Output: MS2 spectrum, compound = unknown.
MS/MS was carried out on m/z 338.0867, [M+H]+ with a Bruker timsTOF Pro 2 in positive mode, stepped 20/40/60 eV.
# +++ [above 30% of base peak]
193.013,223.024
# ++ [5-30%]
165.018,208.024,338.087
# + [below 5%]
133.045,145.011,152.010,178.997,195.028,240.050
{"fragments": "223.024 C11H8FO2S+, 208.024 C10H7FNOS+, 193.013 C10H6FOS+, 178.997 C9H4FOS+, 152.010 C8H5FS+", "formula": "C16H16FNO4S", "smiles": "c1ccc(F)c2c(CNC(=O)C3CCOC3)c(C(=O)OC)sc12", "name": "methyl 4-fluoro-3-{[(oxolan-3-yl)formamido]methyl}-1-benzothiophene-2-carboxylate"}
